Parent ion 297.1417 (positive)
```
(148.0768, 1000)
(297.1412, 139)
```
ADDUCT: [M+H]+
NEUTRAL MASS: 296.1336
CANDIDATE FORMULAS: C10H16N8O3 (-0.4 ppm), C15H18F2N2O2 (+2.7 ppm), C8H21N6O4P (-6.0 ppm), C10H21FN4O3S (+8.7 ppm), C14H20N2O5 (-9.4 ppm); 26 CHNOPSFCl formulas within 10 ppm
FORMULA: C15H18F2N2O2
SMILES: O=C(C1NCCOc2ccccc21)N1CCCC(F)(F)C1
NAME: 5-(3,3-difluoropiperidine-1-carbonyl)-2,3,4,5-tetrahydro-1,4-benzoxazepine
INSTRUMENT: Bruker timsTOF Pro 2
COLLISION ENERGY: 20 eV
CCS: 164.4
